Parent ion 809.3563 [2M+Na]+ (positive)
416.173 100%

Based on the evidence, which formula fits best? C18H27N5O3S
Which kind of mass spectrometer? Bruker timsTOF Pro 2
Energy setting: 20/40/60 eV combined
CCS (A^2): 262.2
